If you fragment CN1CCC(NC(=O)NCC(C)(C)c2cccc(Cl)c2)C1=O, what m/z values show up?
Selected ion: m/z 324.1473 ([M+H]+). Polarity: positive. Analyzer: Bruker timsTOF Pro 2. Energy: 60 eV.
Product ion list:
69.032 ... 21
70.067 ... 26
87.091 ... 13
97.076 ... 66
98.060 ... 36
115.087 ... 100
125.016 ... 72
